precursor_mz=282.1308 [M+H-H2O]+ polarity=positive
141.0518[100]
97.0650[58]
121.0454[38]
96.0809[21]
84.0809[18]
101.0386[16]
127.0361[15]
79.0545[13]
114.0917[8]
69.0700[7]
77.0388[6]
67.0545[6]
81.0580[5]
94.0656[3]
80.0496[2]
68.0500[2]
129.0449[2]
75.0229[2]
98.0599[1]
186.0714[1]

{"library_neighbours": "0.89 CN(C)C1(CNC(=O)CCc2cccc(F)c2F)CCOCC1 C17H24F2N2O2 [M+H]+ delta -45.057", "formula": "C15H19F2NO3", "precursor_ion": "C15H18F2NO2+", "smiles": "O=C(CCc1cc(F)ccc1F)NCC1(O)CCOCC1", "instrument": "Bruker timsTOF Pro 2", "collision_energy": "40 eV", "ccs": "160.6"}
